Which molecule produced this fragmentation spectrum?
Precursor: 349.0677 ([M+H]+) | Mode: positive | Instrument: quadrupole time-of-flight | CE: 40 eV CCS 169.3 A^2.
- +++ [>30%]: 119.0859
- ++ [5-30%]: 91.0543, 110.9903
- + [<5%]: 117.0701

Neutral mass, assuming [M+H]+: 349.0677 - 1.0073 = 348.0604 Da.
Taking C16H16N2O3S2 from the 124 candidates at 10 ppm (+0.5 ppm error, RDBE 10).
Subformula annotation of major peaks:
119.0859 C9H11+, loss of C7H6N2O3S2
91.0543 C7H7+, loss of C9H10N2O3S2; benzyl/tropylium
Substructures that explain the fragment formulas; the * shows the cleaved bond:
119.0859 *Cc1cc(C)cc(C)c1
Structure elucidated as Cc1cc(C)cc(CS(=O)(=O)Cc2noc(-c3ccsc3)n2)c1; its formula is C16H16N2O3S2.
